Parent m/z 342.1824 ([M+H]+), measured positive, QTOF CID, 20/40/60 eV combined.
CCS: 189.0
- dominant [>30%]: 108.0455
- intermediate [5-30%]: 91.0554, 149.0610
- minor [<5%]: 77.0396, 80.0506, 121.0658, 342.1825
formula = C19H23N3O3
smiles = COc1cc(C(=O)N2CCN(C(=O)c3ccn(C)c3)CC2)ccc1C
